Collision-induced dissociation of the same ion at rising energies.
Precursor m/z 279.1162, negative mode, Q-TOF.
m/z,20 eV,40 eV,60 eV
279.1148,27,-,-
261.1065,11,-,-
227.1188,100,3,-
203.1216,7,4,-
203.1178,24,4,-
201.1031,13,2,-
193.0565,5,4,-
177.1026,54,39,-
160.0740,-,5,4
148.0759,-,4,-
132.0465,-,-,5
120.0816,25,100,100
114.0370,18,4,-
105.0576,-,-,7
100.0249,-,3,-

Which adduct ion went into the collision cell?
[M-H]-
Base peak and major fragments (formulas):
261.1065 C14H17N2OS-, 203.1178 C12H15N2O-, 201.1031 C12H13N2O-, 177.1026 C10H13N2O-, 120.0816 C8H10N-, 114.0370 C5H8NS-
Elemental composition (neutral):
C14H20N2O2S
Can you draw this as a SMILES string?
CCc1cccc(NC(=O)CN2CCS(=O)CC2)c1
